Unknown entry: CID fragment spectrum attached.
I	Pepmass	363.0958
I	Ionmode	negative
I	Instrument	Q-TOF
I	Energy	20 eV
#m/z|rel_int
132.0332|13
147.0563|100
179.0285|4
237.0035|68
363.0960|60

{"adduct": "[M-H]-", "formula": "C16H20N4O2S2", "groups": "amide; methoxy; aniline nitrogen; thioether; benzene ring", "smiles": "COc1ccccc1Nc1nnc(SCC(=O)NC2CCCC2)s1"}
